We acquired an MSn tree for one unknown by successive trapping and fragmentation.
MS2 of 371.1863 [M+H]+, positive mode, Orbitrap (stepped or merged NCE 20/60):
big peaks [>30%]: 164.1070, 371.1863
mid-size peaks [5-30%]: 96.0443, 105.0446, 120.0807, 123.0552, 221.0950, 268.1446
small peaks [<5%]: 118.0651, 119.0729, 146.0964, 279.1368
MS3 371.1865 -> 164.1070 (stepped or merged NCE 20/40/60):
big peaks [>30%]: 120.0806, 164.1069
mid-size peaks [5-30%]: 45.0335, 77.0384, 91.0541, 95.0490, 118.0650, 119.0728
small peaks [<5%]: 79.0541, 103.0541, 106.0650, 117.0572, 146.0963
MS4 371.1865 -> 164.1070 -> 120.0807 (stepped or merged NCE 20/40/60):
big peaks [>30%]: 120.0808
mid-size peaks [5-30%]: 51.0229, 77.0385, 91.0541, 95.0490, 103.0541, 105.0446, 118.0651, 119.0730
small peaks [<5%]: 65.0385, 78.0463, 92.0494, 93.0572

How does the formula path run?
C23H23N4O+ -(C13H9N3)-> C10H14NO+ -(C2H4O)-> C8H10N+
1. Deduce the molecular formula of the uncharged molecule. C23H22N4O
2. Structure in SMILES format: c1ccc(Nc2c(-c3ccc(N4CCOCC4)cc3)nc3ccccn23)cc1
